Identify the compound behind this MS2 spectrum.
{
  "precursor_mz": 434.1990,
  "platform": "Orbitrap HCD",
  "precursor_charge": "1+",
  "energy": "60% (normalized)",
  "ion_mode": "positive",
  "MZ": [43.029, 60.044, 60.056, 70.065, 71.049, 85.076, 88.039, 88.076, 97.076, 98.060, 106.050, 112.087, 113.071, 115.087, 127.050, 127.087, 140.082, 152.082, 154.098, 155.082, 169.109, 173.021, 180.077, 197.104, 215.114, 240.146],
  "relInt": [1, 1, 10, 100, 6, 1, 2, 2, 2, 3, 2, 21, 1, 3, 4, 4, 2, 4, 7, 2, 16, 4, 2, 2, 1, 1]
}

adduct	[M+H]+
formula	C15H27N7O8
smiles	NC(N)=NCCCC(N)C(=O)NCC(=O)NC(CC(=O)O)C(=O)NC(CO)C(=O)O
name	Arg-gly-asp-ser
